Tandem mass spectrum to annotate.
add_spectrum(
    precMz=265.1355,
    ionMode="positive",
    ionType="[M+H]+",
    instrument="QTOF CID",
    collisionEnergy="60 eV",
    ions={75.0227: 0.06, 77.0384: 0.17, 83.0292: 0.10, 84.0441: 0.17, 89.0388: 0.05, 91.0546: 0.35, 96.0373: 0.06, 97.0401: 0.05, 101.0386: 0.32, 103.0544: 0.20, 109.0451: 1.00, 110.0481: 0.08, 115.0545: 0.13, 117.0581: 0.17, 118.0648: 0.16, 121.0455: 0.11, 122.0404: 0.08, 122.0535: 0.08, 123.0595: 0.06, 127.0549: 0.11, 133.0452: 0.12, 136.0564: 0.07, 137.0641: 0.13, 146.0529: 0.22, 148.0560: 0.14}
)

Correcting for [M+H]+, the parent compound comes out at 265.1355 - 1.0073 = 264.1282 Da.
Entry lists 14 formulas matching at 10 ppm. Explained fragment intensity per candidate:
C7H17FN8S +0.5 ppm, 66%
C14H17FN2O2 +3.1 ppm, 99%
C14H20N2OS -5.3 ppm, 50%
C17H16N2O +7.4 ppm, 48%
C7H14F2N8O +8.9 ppm, 94%
The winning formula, C14H17FN2O2, shows a +3.1 ppm deviation and RDBE 7.
Fragments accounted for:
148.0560 C9H7FN+, loss of C5H11NO2
146.0529 C10H7F+, loss of C4H11N2O2
118.0648 C8H8N+, loss of C6H10FNO2
109.0451 C7H6F+, loss of C7H12N2O2; fluorobenzyl
103.0544 C8H7+, loss of C6H11FN2O2
101.0386 C8H5+, loss of C6H13FN2O2
91.0546 C7H7+, loss of C7H11FN2O2; benzyl/tropylium
84.0441 C4H6NO+, loss of C10H12FNO
77.0384 C6H5+, loss of C8H13FN2O2; phenyl
Matched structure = 1-[2-(2-fluorophenyl)morpholine-4-carbonyl]cyclopropan-1-amine, C14H17FN2O2, NC1(C(=O)N2CCOC(c3ccccc3F)C2)CC1
